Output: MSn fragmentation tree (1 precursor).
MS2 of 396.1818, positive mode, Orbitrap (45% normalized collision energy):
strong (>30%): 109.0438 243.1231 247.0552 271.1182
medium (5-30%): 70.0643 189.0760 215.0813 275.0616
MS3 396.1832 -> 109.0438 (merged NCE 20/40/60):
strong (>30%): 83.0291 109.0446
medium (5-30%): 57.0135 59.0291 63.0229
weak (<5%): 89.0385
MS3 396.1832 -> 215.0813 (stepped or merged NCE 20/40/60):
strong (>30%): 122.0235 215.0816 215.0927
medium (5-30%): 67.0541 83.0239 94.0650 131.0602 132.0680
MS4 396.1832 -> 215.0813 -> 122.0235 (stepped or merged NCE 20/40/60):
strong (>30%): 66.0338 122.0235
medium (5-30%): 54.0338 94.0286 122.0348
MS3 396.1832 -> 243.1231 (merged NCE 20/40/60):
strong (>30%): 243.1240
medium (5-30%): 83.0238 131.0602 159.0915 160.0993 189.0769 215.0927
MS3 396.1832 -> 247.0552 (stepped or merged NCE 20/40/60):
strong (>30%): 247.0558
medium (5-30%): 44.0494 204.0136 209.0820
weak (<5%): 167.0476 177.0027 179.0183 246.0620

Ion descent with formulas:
C21H23FN5O2+ -(C8H8FNO)-> C13H15N4O+
1. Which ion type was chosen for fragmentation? [M+H]+
2. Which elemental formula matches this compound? C21H22FN5O2
3. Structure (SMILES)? Cc1noc(-c2ccc(N3CCCC(C(=O)NCc4ccc(F)cc4)C3)nc2)n1
